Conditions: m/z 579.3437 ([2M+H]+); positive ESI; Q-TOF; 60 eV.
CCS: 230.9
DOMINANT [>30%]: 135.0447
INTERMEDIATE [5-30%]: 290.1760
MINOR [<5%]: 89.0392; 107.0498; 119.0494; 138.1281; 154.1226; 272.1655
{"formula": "C17H23NO3", "fragments": "290.1760 C17H24NO3+; 135.0447 C8H7O2+; 89.0392 C7H5+", "groups": "amide, alcohol, benzene ring, piperidine", "name": "{3-[4-(oxolan-2-yl)piperidine-1-carbonyl]phenyl}methanol", "smiles": "C1CC(C2CCCO2)CCN1C(=O)c1cccc(CO)c1"}
